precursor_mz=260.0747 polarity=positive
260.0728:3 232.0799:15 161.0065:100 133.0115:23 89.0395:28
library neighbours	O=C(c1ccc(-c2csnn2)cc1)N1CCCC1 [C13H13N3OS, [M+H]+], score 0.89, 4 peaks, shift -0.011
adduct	[M+H-NH3]+
candidate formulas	C6H18ClFN6OS (+1.6 ppm), C14H16N2O2S (+2.6 ppm), C12H18FO4P (+4.7 ppm), C6H12F4N6O2 (-6.6 ppm), C15H17O3P (+8.8 ppm); 36 CHNOPSFCl formulas within 10 ppm
formula	C14H16N2O2S
smiles	CC(C)(CNC(=O)c1cc2ccccc2s1)C(N)=O
instrument	Bruker timsTOF Pro 2
collision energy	20/40/60 eV combined
ccs	157.2
